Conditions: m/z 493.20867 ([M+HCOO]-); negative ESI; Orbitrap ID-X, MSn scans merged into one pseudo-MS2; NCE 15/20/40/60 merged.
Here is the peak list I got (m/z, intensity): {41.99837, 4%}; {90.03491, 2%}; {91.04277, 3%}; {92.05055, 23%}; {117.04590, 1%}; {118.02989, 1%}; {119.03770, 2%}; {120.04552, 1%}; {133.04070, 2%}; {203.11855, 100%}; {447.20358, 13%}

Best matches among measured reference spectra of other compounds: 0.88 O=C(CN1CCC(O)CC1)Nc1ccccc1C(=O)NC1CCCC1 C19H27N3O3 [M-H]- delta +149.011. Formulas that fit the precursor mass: C25H28N4O4 (-1.3 ppm), C28H27F3N2 (-4.8 ppm), C13H31F3N10S2 (-4.9 ppm); 80 CHNOPSFCl formulas within 5 ppm. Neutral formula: C25H28N4O4. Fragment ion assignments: 447.20358 C25H27N4O4-; 203.11855 C12H15N2O-; 92.05055 C6H6N-; 91.04277 C6H5N-; 41.99837 CNO-. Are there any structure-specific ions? 41.99837 = cyanate. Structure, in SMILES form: COc1ccccc1-c1noc(CCCC(=O)Nc2ccc(C(=O)N3CCCCC3)cc2)n1. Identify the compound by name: 4-[3-(2-methoxyphenyl)-1,2,4-oxadiazol-5-yl]-N-[4-(piperidin-1-ylcarbonyl)phenyl]butanamide.
